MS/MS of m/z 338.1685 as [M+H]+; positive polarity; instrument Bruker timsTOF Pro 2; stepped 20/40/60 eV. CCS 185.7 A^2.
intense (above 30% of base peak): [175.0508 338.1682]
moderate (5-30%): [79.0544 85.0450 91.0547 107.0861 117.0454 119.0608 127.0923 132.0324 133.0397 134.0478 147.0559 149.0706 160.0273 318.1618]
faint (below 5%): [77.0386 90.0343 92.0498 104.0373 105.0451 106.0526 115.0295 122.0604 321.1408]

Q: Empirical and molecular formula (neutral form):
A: C17H21F2N3O2
Q: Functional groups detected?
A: amide, methoxy, pyridine, pyrazole
Q: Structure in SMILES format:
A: COc1cccc2c(C(=O)NCCC3CCC(F)(F)CC3)cnn12
